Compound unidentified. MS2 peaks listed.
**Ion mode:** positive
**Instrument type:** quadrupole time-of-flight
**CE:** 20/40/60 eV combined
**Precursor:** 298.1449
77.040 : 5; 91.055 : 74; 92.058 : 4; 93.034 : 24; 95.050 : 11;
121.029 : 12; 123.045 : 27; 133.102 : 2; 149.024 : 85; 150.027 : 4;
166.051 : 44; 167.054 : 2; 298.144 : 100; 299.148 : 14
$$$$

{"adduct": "[M+H]+", "neutral_mass": "297.1365", "precursor_ion": "C18H20NO3+", "diagnostic_ions": "91.055 = benzyl/tropylium; 77.040 = phenyl", "formula": "C18H19NO3", "smiles": "CC(CCc1ccccc1)NC(=O)c1ccc2c(c1)OCO2"}
